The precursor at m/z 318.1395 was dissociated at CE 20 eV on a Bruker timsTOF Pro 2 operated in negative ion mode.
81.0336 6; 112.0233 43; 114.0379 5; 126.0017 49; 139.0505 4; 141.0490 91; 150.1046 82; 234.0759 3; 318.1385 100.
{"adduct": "[M-H]-", "candidate_formulas": "C15H21N5OS (+0.3 ppm), C16H27Cl2NO (-0.6 ppm), C10H24F2N3O4P (-1.5 ppm); 32 CHNOPSFCl formulas within 10 ppm", "formula": "C15H21N5OS", "fragments": "150.1046 C8H12N3-, 141.0490 C6H9N2S-, 112.0233 C5H6NS-", "groups": "urea, pyrazole, thiazole", "smiles": "Cc1nc(C)c(CNC(=O)Nc2cnn(C(C)C3CC3)c2)s1"}
